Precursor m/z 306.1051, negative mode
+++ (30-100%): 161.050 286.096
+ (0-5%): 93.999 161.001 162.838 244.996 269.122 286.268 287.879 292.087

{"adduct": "[M-H]-", "candidate_formulas": "C10H16ClF2N7 (0.0 ppm), C12H22ClN3O2S (+0.8 ppm), C15H15F2N3O2 (-2.8 ppm), C16H19FNO2P (-4.5 ppm), C17H19ClFNO (-5.0 ppm); 38 CHNOPSFCl formulas within 10 ppm", "formula": "C15H15F2N3O2", "smiles": "O=C1CCCC(C(=O)Nc2ccc3ccn(C(F)F)c3c2)N1", "instrument": "Bruker timsTOF Pro 2", "collision_energy": "40 eV", "ccs": "191.0"}
